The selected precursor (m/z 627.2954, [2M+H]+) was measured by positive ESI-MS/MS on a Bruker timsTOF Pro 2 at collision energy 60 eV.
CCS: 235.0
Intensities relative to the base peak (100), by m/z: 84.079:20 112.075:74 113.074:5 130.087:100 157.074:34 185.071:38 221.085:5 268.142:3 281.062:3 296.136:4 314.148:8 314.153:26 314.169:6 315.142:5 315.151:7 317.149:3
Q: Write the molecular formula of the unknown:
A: C17H19N3O3
Q: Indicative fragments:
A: 84.079 = tetrahydropyridinium (piperidine type)
Q: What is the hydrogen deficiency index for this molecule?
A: 10
Q: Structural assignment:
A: O=C(O)C1CCN(C(=O)Cc2ccc(-n3cccn3)cc2)CC1
